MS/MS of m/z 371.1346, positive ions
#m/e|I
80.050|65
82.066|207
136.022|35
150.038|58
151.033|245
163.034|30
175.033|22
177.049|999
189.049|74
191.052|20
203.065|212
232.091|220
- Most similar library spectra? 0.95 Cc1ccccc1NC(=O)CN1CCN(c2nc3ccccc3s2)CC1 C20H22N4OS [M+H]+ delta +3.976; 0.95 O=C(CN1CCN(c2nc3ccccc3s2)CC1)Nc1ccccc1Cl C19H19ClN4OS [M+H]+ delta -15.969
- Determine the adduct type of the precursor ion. [M+H]+
- What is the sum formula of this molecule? C19H19FN4OS
- Anyone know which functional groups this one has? amide, tertiary amine, benzene ring, piperazine, thiazole, aryl fluoride
- Write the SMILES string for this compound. O=C(CN1CCN(c2nc3ccccc3s2)CC1)Nc1ccc(F)cc1
- Instrument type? Bruker timsTOF Pro 2
- Collision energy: 40 eV
- CCS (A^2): 191.1
